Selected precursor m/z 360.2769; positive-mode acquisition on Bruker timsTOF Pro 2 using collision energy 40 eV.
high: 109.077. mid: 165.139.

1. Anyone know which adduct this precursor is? [M+H]+
2. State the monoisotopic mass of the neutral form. 359.2685
3. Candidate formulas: C17H34FN5O2 (-0.1 ppm), C19H38ClN3O (-2.0 ppm), C20H33N5O (+3.1 ppm); 8 CHNOPSFCl formulas within 10 ppm
4. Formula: C20H33N5O
5. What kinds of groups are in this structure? secondary amine, imidazole, pyrazole
6. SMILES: Cc1nn(C(C)(C)C)c(C)c1CNC(c1nccn1C)C1CCOCC1
